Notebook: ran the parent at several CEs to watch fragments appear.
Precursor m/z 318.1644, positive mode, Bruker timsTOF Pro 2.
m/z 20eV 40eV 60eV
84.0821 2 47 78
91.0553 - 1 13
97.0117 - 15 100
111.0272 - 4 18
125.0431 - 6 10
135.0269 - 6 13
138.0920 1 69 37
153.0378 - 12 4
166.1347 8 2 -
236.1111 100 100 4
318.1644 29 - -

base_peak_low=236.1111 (C13H18NOS+); base_peak_high=97.0117 (C5H5S+)
Question: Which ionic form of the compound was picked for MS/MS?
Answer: [M+H]+
Question: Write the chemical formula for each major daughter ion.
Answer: 236.1111 C13H18NOS+; 153.0378 C8H9OS+; 138.0920 C8H12NO+; 135.0269 C8H7S+; 111.0272 C6H7S+; 97.0117 C5H5S+; 84.0821 C5H10N+
Question: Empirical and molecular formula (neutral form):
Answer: C17H23N3OS
Question: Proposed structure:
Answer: Cc1cnn(CC2CCCN2C(=O)CCCc2cccs2)c1
